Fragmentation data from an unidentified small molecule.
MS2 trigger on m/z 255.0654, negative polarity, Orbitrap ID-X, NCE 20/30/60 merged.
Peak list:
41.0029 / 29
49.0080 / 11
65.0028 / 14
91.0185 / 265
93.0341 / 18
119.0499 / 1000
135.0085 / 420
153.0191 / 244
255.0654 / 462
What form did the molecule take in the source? [M-H]-. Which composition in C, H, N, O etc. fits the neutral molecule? C15H12O4. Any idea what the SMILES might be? C1C(=O)c2ccc(O)cc2OC1c1ccc(O)cc1. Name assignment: Liquiritigenin. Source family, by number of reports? Fabaceae.
